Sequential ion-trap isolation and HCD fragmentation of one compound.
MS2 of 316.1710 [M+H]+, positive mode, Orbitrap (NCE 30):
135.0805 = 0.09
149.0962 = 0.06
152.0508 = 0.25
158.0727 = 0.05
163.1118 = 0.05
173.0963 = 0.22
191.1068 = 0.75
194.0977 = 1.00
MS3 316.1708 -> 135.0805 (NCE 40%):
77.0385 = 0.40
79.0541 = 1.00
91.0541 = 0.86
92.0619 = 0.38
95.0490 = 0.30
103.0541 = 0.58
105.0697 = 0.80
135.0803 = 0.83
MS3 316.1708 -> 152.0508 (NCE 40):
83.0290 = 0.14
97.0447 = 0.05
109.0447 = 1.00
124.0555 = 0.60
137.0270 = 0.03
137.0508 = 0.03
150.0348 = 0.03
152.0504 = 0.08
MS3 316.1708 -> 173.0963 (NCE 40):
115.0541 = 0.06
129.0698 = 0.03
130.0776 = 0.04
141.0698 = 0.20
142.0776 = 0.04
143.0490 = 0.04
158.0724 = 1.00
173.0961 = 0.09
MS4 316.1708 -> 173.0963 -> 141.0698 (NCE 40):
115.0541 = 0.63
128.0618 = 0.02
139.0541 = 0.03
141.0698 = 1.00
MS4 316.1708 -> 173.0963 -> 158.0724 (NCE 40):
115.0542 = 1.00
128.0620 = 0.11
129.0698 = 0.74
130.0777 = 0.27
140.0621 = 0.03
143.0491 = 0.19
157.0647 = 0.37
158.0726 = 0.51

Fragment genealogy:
C19H23FNO2+ -(C10H12FNO)-> C9H11O+
C19H23FNO2+ -(C11H16O)-> C8H7FNO+
C19H23FNO2+ -(C7H10FNO)-> C12H13O+ -(CH4O)-> C11H9+
C19H23FNO2+ -(C7H10FNO)-> C12H13O+ -(CH3)-> C11H10O+
FORMULA	C19H22FNO2
SMILES	Cc1cc(OC)ccc1CCCC(=O)Nc1cccc(F)c1C
NAME	N-(3-fluoro-2-methylphenyl)-4-(4-methoxy-2-methylphenyl)butanamide
